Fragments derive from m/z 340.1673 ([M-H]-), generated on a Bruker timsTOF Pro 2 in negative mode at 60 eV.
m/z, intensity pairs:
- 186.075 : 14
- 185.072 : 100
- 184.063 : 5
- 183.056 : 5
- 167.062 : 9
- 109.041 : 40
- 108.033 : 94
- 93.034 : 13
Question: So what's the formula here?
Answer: C19H23N3O3
Question: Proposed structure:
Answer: CC(C)(C)CC(=O)NCC(=O)Nc1cnccc1Oc1ccccc1
Question: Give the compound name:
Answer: 3,3-dimethyl-N-{[(4-phenoxypyridin-3-yl)carbamoyl]methyl}butanamide
